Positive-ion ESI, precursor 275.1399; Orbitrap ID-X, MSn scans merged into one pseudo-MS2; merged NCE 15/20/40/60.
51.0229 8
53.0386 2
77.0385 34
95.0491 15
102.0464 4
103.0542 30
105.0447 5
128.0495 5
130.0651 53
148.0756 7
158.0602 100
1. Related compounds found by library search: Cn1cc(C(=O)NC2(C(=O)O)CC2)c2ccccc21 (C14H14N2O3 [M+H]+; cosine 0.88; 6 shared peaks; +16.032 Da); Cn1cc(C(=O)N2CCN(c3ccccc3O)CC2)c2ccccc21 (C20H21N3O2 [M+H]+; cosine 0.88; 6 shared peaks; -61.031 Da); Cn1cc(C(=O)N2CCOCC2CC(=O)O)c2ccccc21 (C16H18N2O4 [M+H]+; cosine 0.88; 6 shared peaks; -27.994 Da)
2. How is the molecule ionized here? [M+H]+
3. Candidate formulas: C10H21F3N2OS (-0.2 ppm), C8H18N8OS (+0.7 ppm), C7H20ClFN6O2 (+2.2 ppm), C15H18N2O3 (+3.2 ppm); 8 CHNOPSFCl formulas within 5 ppm
4. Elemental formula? C15H18N2O3
5. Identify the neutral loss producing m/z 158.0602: C5H11NO2
6. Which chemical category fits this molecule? Carboxylic acids and derivatives
7. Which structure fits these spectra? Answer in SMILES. CC(C)C(NC(=O)c1ccc2ccn(C)c2c1)C(=O)O
